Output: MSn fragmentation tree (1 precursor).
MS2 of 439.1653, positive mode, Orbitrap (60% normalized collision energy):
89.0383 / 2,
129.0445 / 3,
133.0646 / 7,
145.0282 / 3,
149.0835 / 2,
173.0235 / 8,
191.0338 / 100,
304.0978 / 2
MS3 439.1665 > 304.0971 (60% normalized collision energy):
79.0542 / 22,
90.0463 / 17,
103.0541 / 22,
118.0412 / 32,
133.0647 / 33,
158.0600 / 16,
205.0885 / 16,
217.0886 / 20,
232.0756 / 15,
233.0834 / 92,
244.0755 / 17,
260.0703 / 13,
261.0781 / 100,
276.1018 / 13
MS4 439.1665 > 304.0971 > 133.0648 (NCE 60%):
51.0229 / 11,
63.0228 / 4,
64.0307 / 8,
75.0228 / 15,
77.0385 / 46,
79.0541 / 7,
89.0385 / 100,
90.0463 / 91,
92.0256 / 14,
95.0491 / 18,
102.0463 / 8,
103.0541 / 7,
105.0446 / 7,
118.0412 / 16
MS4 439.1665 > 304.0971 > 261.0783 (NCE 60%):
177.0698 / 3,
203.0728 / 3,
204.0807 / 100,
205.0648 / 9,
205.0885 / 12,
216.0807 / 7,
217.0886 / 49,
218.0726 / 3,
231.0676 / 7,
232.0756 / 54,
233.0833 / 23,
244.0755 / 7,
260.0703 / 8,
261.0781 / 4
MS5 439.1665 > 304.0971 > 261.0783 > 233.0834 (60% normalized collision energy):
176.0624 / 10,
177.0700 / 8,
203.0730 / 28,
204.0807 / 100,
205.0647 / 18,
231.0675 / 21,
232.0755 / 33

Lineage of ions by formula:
C27H23N2O4+ -(C8H9NO)-> C19H14NO3+ -(C10H5NO2)-> C9H9O+
C27H23N2O4+ -(C8H9NO)-> C19H14NO3+ -(C2H3O)-> C17H11NO2+ -(CO)-> C16H11NO+
Q: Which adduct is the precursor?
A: [M+H]+
Q: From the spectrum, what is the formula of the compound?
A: C27H22N2O4
Q: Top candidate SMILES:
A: COc1ccc(C(CNC(=O)c2cc3ccccc3oc2=O)c2c[nH]c3ccccc23)cc1
